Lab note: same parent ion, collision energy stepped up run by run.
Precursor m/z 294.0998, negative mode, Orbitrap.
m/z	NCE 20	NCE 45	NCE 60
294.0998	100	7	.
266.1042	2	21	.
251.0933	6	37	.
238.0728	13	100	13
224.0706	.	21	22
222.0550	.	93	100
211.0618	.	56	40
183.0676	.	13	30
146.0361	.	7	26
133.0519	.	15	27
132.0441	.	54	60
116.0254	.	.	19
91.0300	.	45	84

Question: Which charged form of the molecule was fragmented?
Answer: [M-H]-
Question: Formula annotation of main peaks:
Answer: 266.1042 C14H12N5O-; 251.0933 C14H11N4O-; 238.0728 C12H8N5O-; 133.0519 C6H5N4-; 132.0441 C6H4N4-; 116.0254 C6H2N3-; 91.0300 C5H3N2-
Question: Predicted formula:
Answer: C15H13N5O2
Question: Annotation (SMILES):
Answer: CC1Oc2ccc(Nc3ncnc4[nH]ccc34)cc2NC1=O
Question: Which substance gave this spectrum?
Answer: 2-methyl-6-({7H-pyrrolo[2,3-d]pyrimidin-4-yl}amino)-3,4-dihydro-2H-1,4-benzoxazin-3-one
